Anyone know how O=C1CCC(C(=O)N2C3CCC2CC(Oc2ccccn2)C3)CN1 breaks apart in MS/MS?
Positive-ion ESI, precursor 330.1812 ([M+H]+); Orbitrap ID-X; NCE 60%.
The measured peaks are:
                m/e  Relative intensity          assignment
            143.081                   6          C6H11N2O2+
            126.055                   7            C6H8NO2+
            114.055                   6            C5H8NO2+
            110.096                 100             C7H12N+
             98.060                  17             C5H8NO+
             96.044                  71             C5H6NO+
             95.049                   5              C6H7O+
             93.070                  38               C7H9+
             91.054                  16               C7H7+
             86.060                   2             C4H8NO+
             82.065                   4              C5H8N+
             78.034                   2              C5H4N+
             77.038                   2               C6H5+
             70.065                   6              C4H8N+
             68.049                   9              C4H6N+
             67.054                   9               C5H7+
             55.054                   3               C4H7+
             55.018                   6              C3H3O+
